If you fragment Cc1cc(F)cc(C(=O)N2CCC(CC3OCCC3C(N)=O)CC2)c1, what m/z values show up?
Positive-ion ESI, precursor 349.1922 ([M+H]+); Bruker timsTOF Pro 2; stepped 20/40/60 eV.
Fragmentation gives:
INTENSE (30-100%) at m/z 109.0453 [C7H6F+]; 137.0403 [C8H6FO+]; 349.1929 [C19H26FN2O3+].
MODERATE (5-30%) at m/z 195.1498; 332.1662 [C19H23FNO3+].
FAINT (0-5%) at m/z 83.0296; 264.1400 [C15H19FNO2+].
Collision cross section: 182.2
